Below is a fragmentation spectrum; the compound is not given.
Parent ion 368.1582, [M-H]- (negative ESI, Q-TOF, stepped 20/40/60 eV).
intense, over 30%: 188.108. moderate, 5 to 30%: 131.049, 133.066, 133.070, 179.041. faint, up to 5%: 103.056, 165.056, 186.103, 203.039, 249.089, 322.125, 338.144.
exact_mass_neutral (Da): 369.1653. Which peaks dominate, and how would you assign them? 338.144 C20H18F2N3-, 188.108 C12H14NO-, 179.041 C9H5F2N2-, 133.066 C9H9O-, 131.049 C9H7O-. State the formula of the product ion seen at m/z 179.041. C9H5F2N2-. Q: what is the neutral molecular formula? C21H21F2N3O. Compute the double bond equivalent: 12. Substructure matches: alcohol; aniline nitrogen; benzene ring; piperidine; pyrimidine. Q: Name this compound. [(3R,4R)-1-[2-(difluoromethyl)quinazolin-4-yl]-4-phenylpiperidin-3-yl]methanol. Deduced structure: OCC1CN(c2nc(C(F)F)nc3ccccc23)CCC1c1ccccc1.
